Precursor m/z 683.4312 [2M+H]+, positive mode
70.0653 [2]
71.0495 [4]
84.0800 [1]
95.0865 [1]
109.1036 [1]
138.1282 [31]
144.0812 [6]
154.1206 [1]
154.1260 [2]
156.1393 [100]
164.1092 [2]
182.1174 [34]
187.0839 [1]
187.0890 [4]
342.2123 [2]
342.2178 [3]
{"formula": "C20H27N3O2", "fragments": "342.2178 C20H28N3O2+, 182.1174 C10H16NO2+, 156.1393 C9H18NO+, 144.0812 C10H10N+, 138.1282 C9H16N+, 71.0495 C4H7O+", "smiles": "O=C(NCCc1cccc2[nH]ccc12)N1CCC(C2CCCO2)CC1", "name": "N-[2-(1H-indol-4-yl)ethyl]-4-(oxolan-2-yl)piperidine-1-carboxamide", "instrument": "Bruker timsTOF Pro 2", "collision_energy": "60 eV", "ccs": "264.0"}
